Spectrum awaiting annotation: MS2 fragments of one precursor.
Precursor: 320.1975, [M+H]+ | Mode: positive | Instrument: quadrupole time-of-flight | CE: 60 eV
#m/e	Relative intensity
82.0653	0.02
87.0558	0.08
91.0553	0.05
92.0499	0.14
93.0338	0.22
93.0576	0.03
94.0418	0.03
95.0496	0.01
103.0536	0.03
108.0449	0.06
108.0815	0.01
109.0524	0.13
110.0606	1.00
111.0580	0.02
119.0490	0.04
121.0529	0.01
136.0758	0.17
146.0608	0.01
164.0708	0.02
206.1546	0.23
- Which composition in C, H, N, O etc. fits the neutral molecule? C17H25N3O3
- What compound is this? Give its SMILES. CC(NC(N)=O)C(=O)Nc1ccc(OCC2CCCCC2)cc1
- Title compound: 2-(carbamoylamino)-N-[4-(cyclohexylmethoxy)phenyl]propanamide
